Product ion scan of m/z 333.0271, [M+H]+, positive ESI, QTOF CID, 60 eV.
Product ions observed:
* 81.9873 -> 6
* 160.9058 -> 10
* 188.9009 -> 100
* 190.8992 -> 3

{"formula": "C12H17BrN2O2S", "smiles": "O=C(NCCCN1CCOCC1)c1csc(Br)c1"}
